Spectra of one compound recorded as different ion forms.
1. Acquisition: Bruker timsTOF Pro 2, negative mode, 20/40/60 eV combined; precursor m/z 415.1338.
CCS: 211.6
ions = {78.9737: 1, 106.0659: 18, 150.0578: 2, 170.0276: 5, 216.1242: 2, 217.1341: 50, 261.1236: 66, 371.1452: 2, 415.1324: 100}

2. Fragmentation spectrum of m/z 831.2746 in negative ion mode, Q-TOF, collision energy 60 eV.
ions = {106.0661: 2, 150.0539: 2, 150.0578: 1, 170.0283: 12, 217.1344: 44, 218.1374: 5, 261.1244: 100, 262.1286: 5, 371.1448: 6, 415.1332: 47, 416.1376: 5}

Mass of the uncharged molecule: 416.1411 from 415.1338 as [M-H]-, 416.1409 from 831.2746 as [2M-H]-.
Formula	C21H24N2O5S
Fragments	from the [M-H]- precursor, 261.1236 C14H17N2O3-, 217.1341 C13H17N2O-, 170.0276 C7H8NO2S-, 106.0659 C7H8N-
Smiles	Cc1cc(NC(=O)C2CCN(S(=O)(=O)Cc3ccccc3)CC2)ccc1C(=O)O
